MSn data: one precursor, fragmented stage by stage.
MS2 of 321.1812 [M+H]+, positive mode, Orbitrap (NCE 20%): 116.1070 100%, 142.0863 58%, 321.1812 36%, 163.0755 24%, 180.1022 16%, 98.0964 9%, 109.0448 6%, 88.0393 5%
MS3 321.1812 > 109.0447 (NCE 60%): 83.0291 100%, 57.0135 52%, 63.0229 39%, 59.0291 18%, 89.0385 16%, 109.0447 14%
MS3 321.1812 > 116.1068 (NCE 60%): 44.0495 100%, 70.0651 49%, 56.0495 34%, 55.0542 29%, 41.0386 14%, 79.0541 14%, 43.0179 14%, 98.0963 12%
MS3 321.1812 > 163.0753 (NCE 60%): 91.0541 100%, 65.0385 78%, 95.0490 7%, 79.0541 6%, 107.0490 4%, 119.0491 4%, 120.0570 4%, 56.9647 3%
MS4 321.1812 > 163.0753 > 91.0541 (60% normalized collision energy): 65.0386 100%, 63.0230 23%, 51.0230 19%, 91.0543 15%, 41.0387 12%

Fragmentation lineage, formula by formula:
C17H25N2O4+ -(C11H11NO3)-> C6H14NO+
C17H25N2O4+ -(C7H14N2O2)-> C10H11O2+ -(C3H4O2)-> C7H7+
formula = C17H24N2O4
smiles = O=C(NCCc1ccc2c(c1)OCCO2)N1CCCC(CO)C1
